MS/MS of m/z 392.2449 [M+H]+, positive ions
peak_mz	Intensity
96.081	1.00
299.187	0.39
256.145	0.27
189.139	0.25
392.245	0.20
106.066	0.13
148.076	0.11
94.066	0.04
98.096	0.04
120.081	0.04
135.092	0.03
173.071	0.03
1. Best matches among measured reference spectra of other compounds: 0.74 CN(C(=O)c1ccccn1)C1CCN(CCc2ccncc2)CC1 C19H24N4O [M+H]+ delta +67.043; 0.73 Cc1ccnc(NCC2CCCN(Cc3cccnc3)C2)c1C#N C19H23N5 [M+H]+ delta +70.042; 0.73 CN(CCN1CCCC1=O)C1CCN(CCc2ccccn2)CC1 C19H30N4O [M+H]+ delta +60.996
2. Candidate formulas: C23H29N5O (+1.1 ppm), C15H33N7O3S (+2.7 ppm), C21H39Cl2NO (-8.3 ppm); 32 CHNOPSFCl formulas within 10 ppm
3. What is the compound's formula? C23H29N5O
4. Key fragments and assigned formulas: 299.187 C17H23N4O+; 256.145 C15H18N3O+; 96.081 C6H10N+
5. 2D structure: N1(CCc2ccncc2)CCC(N(C)Cc2cc(=O)n3cccc(C)c3n2)CC1
6. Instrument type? Bruker timsTOF Pro 2
7. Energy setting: stepped 20/40/60 eV
8. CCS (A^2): 190.9
